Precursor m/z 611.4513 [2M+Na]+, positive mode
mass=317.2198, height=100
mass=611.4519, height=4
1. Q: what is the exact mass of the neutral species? 294.2307
2. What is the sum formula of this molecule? C17H30N2O2
3. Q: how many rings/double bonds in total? 4
4. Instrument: Bruker timsTOF Pro 2
5. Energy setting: 20/40/60 eV combined
6. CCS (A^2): 267.9
